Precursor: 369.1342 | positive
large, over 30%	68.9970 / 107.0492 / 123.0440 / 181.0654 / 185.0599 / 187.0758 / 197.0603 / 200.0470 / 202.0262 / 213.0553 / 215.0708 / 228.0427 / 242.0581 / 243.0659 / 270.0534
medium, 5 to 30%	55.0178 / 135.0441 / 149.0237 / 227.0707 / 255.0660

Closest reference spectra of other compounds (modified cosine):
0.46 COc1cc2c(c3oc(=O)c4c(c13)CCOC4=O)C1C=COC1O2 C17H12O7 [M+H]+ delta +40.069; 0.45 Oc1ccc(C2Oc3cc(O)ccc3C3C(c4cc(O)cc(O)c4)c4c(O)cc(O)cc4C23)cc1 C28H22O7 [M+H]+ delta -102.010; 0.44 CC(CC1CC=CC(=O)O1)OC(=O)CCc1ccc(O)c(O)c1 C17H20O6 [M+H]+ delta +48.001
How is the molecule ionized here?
[M+H]+
Provide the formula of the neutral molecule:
C21H20O6
Assigned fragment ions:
270.0534 C15H10O5+, 213.0553 C13H9O3+, 197.0603 C13H9O2+
NP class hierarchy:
Shikimates and Phenylpropanoids / Coumarins
Substructures:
phenol; methoxy; benzene ring; prenyl
What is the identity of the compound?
Glycycoumarin
Any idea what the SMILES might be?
COc1c(CC=C(C)C)c(O)cc2oc(=O)c(-c3ccc(O)cc3O)cc12
Instrument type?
Orbitrap ID-X
CE:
60% (normalized)
